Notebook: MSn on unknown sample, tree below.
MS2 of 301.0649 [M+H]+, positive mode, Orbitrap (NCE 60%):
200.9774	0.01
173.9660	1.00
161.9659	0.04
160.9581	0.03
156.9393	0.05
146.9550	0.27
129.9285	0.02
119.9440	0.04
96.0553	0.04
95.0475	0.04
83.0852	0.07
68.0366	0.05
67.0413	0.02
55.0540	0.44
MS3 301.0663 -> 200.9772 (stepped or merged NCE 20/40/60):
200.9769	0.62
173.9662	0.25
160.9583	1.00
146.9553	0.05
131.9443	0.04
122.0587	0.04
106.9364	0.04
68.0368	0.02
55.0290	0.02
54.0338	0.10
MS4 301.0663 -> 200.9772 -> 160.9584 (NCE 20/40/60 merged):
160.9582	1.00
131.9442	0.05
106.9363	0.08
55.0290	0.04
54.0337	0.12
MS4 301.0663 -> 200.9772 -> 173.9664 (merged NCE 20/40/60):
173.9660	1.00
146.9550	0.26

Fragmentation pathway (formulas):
C11H18BrN4O+ -(C6H12O)-> C5H6BrN4+ -(C2H2N)-> C3H4BrN3+
C11H18BrN4O+ -(C6H12O)-> C5H6BrN4+ -(CHN)-> C4H5BrN3+
FORMULA: C11H17BrN4O
SMILES: Nc1nn(CC(=O)NC2CCCCC2)cc1Br
